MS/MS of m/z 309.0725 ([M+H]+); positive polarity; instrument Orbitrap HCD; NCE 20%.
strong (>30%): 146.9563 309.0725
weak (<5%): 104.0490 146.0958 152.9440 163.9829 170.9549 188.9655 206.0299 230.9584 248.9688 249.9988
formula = C14H16N2O2S2
precursor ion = C14H17N2O2S2+
fragments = 249.9988 C11H8NO2S2+, 146.9563 C4H3O2S2+
smiles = CCCN=C(NS(=O)(=O)c1cccs1)c1ccccc1
